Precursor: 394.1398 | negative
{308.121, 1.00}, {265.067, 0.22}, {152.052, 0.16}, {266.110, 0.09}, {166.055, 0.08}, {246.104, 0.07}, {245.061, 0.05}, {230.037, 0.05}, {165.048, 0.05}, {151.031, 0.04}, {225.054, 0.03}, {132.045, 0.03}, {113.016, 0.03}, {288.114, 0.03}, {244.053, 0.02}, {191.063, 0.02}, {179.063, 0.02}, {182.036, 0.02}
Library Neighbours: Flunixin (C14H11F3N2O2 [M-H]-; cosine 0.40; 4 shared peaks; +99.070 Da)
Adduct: [M+HCOO]-
Candidate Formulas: C15H20ClN7O (-0.5 ppm), C15H19F4N3O2 (+0.7 ppm), C15H28ClN3S2 (+0.8 ppm), C17H26ClF2NS (-7.6 ppm); 63 CHNOPSFCl formulas within 10 ppm
Formula: C15H19F4N3O2
Rdbe: 6
Smiles: CC(C)N(CC(F)(F)F)C(=O)CNc1cc(NC(C)=O)ccc1F
Name: 2-[(5-acetamido-2-fluorophenyl)amino]-N-(propan-2-yl)-N-(2,2,2-trifluoroethyl)acetamide
Instrument: Bruker timsTOF Pro 2
Collision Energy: 40 eV
Ccs: 185.1
